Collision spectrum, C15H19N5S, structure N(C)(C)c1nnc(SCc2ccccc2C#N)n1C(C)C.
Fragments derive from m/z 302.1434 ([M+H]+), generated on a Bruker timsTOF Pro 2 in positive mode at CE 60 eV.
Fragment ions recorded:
71.0608; 32 / 73.9935; 3 / 84.9853; 3 / 87.0014; 2 / 89.0390; 30 / 90.0343; 2 / 99.0021; 3 / 101.0047; 3 / 102.0131; 4 / 115.0208; 75 / 116.0503; 59 / 129.0238; 100 / 131.0197; 5 / 143.0392; 23 / 144.0471; 31
